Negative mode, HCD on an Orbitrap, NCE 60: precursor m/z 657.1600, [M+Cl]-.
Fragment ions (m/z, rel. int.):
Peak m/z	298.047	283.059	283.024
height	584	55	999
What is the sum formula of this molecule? C29H34O15. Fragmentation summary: 298.047 C16H10O6-. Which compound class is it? Flavonoid glycosides. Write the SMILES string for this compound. C(OC1OC(C)C(O)C(O)C1O)C1OC(Oc2cc3oc(-c4ccc(OC)cc4)cc(=O)c3c(O)c2OC)C(O)C(O)C1O. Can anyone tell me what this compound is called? Pectolinarin. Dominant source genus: Cirsium.
